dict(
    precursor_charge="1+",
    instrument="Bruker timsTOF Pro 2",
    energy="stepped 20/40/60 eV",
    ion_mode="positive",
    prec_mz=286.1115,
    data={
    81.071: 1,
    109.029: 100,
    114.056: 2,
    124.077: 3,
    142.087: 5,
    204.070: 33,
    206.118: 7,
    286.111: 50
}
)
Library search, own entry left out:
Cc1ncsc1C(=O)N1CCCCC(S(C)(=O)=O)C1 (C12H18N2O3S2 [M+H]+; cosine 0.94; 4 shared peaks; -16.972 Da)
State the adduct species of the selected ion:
[M+H]+
Which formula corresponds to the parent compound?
C13H19NO4S
Formula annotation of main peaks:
206.118 C12H16NO2+; 204.070 C8H14NO3S+; 109.029 C6H5O2+
Q: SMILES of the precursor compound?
Cc1ccc(C(=O)N2CCCC(S(C)(=O)=O)CC2)o1
